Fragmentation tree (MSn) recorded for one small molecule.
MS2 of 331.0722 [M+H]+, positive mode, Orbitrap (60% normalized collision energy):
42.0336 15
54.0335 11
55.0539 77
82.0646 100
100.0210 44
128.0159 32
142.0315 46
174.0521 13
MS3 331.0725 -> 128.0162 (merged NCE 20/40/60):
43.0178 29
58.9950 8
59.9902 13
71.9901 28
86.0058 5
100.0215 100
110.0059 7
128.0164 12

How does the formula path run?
C14H14F3N2O2S+ -(C9H8F3NO)-> C5H6NOS+
Formula: C14H13F3N2O2S
Name: 2-[(4,5-dimethyl-1,3-oxazol-2-yl)sulfanyl]-N-[3-(trifluoromethyl)phenyl]acetamide
Smiles: Cc1nc(SCC(=O)Nc2cccc(C(F)(F)F)c2)oc1C
